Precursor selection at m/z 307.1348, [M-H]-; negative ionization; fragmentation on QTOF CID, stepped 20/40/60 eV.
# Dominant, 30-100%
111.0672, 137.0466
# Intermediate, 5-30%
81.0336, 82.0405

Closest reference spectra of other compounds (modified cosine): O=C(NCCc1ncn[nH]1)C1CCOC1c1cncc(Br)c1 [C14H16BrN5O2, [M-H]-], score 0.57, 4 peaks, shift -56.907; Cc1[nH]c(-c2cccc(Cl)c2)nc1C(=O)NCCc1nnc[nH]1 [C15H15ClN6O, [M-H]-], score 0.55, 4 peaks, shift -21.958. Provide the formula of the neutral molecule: C13H20N6OS. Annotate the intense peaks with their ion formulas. 137.0466 C5H5N4O-, 111.0672 C4H7N4-, 82.0405 C3H4N3-. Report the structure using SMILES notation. CCCc1nc(NC(=O)NCCc2nnc[nH]2)sc1CC. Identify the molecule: 3-(5-ethyl-4-propyl-1,3-thiazol-2-yl)-1-[2-(4H-1,2,4-triazol-3-yl)ethyl]urea.
